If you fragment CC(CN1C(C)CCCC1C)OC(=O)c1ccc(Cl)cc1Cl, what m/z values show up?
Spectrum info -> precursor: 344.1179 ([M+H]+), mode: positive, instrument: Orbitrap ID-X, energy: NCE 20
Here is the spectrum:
strong (>30%): 344.1172 [C17H24Cl2NO2+]
medium (5-30%): 154.1588 [C10H20N+] 217.0794 230.9973 [C10H9Cl2O2+]
weak (<5%): 172.9558 [C7H3Cl2O+]
